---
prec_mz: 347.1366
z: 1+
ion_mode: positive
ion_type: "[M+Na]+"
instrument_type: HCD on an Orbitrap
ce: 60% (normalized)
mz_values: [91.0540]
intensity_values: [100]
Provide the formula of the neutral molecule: C19H20N2O3. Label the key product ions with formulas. 91.0540 C7H7+. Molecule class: Indazoles. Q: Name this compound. Bindarit. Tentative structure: CC(C)(OCc1nn(Cc2ccccc2)c2ccccc12)C(=O)O.
